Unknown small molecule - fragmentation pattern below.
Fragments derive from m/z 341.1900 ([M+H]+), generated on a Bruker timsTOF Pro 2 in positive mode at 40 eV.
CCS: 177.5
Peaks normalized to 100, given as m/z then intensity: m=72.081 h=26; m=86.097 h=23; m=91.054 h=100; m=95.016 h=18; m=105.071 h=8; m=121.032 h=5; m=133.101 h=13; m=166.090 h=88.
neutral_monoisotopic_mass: 340.1821
Proposed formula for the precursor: C17H29N2O3S+
Which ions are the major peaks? 166.090 C6H16NO2S+; 95.016 C2H7O2S+; 91.054 C7H7+; 86.097 C5H12N+; 72.081 C4H10N+
Annotation, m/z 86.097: C5H12N+
The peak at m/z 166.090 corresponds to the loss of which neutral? C11H13NO
Hallmark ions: 91.054 = benzyl/tropylium
Provide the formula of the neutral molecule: C17H28N2O3S
Total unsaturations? 5
Please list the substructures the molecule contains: sulfone, urea, benzene ring
Can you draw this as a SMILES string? CCN(C(=O)NC(c1ccccc1)C(C)C)C(C)CS(C)(=O)=O
Which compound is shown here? 3-ethyl-3-(1-methanesulfonylpropan-2-yl)-1-(2-methyl-1-phenylpropyl)urea
